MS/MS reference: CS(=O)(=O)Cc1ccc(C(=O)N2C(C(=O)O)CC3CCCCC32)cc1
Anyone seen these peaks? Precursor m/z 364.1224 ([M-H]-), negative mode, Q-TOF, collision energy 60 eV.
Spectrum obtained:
WEAK (<5%): m/z 235.122
MEDIUM (5-30%): m/z 240.139
STRONG (>30%): m/z 63.962; 78.985; 134.038; 154.007
